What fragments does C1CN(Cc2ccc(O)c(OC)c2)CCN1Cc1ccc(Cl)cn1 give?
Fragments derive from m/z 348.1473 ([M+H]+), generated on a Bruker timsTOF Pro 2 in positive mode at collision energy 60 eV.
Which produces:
S (>30%): [94.042 122.037 137.060 [C8H9O2+]]
M (5-30%): [126.011 [C6H5ClN+]]
W (<5%): [77.040 [C6H5+] 79.055 [C6H7+] 91.055 [C7H7+] 99.092 [C5H11N2+]]
Collision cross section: 190.0
